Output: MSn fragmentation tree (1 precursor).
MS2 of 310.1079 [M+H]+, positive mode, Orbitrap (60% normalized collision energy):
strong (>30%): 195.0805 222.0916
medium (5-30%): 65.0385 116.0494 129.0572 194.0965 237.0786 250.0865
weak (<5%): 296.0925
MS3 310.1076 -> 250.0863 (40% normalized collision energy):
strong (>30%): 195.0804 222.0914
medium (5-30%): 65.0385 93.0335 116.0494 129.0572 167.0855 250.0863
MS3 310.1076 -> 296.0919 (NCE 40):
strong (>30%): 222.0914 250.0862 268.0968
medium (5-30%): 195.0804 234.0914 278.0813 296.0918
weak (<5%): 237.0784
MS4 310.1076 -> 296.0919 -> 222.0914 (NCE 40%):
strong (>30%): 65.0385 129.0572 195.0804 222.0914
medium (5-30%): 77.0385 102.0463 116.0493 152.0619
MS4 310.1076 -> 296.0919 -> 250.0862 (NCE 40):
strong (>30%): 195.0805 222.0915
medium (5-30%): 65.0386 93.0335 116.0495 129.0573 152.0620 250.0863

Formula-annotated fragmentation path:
C18H16NO4+ -(C2H4O2)-> C16H12NO2+
C18H16NO4+ -(CH2)-> C17H14NO4+ -(C2H2O3)-> C15H12NO+
C18H16NO4+ -(CH2)-> C17H14NO4+ -(CH2O2)-> C16H12NO2+
Give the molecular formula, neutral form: C18H15NO4. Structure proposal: O(c1ccccc1)c1ccc2c(O)c(C(=O)OC)nc(C)c2c1.
